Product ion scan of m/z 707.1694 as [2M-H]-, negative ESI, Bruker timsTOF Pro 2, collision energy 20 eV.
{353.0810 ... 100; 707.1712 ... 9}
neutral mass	354.0886
formula	C15H18N2O6S
fragments	353.0810 C15H17N2O6S-
